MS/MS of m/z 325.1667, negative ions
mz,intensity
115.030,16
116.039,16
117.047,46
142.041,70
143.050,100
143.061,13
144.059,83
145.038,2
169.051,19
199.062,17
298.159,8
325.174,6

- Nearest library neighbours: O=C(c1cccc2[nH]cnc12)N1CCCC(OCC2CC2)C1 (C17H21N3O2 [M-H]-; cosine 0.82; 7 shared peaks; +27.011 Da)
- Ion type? [M-H]-
- Candidate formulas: C18H22N4O2 (-0.9 ppm), C15H26ClF3N2 (+1.0 ppm), C13H25F3N4S (-3.8 ppm), C14H30O6S (-7.2 ppm), C13H28FN2O4P (-9.5 ppm); 31 CHNOPSFCl formulas within 10 ppm
- Suggest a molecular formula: C18H22N4O2
- Major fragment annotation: 298.159 C17H20N3O2-; 144.059 C8H6N3-; 142.041 C8H4N3-
- Give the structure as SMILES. Nc1ncnc2cc(C(=O)N3CCOCC4(CCCC4)C3)ccc12
- MS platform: Bruker timsTOF Pro 2
- Collision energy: 60 eV
- CCS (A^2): 181.7
